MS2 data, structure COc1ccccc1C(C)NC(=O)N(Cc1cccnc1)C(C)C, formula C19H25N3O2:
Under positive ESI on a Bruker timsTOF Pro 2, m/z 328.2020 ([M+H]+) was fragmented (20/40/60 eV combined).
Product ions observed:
Peak m/z, relative abundance, ion
77.0393, 9, C6H5+
79.0550, 11, C6H7+
92.0503, 27, C6H6N+
93.0576, 17, C6H7N+
94.0658, 75, C6H8N+
103.0548, 11, C8H7+
105.0705, 33, C8H9+
109.0762, 7, C6H9N2+
135.0810, 100, C9H11O+
151.1236, 18, C9H15N2+
194.1292, 35, C10H16N3O+
328.2028, 98, C19H26N3O2+
